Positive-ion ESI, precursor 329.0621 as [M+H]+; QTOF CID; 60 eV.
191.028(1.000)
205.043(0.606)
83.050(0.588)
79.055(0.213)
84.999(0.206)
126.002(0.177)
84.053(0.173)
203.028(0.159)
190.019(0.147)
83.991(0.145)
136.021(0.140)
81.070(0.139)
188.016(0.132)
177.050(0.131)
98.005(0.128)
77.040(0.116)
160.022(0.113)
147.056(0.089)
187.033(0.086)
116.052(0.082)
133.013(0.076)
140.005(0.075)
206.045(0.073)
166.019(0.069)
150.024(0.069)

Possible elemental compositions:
C13H16N2O4S2 (-1.0 ppm), C13H11ClF2N4O2 (+2.9 ppm), C15H17ClO4S (+3.7 ppm), C8H9ClF4N8 (-8.1 ppm), C11H19ClFN2O2PS (-8.9 ppm); 101 CHNOPSFCl formulas within 10 ppm
Neutral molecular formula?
C13H16N2O4S2
SMILES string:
CS(=O)(=O)c1sccc1-c1noc(CCC2CCOC2)n1
